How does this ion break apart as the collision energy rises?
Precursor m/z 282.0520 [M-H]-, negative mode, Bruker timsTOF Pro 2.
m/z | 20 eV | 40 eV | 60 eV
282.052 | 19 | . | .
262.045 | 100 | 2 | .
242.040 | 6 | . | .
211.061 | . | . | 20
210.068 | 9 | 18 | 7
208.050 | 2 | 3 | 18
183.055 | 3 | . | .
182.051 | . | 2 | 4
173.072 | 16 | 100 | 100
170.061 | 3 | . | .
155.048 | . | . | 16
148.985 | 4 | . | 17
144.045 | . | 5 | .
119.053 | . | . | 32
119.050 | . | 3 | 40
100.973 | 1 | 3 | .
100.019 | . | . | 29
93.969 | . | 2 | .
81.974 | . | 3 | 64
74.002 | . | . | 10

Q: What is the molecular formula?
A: C12H11F2N3OS
Q: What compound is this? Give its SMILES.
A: FC(F)c1nnc(NCc2ccc3c(c2)CCO3)s1
